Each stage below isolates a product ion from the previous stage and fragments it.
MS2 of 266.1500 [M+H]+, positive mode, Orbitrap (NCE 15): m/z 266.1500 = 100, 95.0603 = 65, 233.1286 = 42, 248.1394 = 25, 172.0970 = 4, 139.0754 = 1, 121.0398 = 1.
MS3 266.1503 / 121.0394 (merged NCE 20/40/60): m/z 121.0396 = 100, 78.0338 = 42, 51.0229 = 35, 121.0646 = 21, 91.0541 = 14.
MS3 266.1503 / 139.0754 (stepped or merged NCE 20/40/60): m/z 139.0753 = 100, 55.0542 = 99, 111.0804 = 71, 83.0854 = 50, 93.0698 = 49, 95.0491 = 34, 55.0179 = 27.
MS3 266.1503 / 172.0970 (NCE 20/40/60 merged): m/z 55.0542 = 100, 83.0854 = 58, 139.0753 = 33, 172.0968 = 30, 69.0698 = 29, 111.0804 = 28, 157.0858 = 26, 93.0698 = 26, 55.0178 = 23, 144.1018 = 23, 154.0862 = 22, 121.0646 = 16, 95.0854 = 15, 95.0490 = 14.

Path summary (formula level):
C13H20N3O3+, minus C7H15NO2 gives C6H5N2O+
C13H20N3O3+, minus C5H9N3O gives C8H11O2+
C13H20N3O3+, minus C5H6N2 gives C8H14NO3+
- Formula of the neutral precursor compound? C13H19N3O3
- Common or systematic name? pyroxamide
- SMILES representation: C(CCCC(=O)NO)CCC(=O)Nc1cccnc1
